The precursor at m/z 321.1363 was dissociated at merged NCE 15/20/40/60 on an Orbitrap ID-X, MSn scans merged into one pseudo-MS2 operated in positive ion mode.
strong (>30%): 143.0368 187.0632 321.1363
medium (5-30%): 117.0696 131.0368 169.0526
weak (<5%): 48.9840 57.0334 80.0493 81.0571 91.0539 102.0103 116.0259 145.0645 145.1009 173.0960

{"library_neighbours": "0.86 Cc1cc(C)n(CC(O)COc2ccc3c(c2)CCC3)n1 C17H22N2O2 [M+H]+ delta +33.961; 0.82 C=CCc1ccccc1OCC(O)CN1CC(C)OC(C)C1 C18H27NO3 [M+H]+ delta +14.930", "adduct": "[M+H]+", "formula": "C17H21ClN2O2", "fragments": "187.0632 C8H12ClN2O+; 169.0526 C8H10ClN2+; 143.0368 C6H8ClN2+; 131.0368 C5H8ClN2+; 117.0696 C9H9+", "diagnostic_ions": "91.0539 = benzyl/tropylium", "smiles": "Cc1nn(CC(O)COc2ccc3c(c2)CCC3)c(C)c1Cl", "name": "1-(4-chloro-3,5-dimethyl-1H-pyrazol-1-yl)-3-(2,3-dihydro-1H-inden-5-yloxy)-2-propanol"}
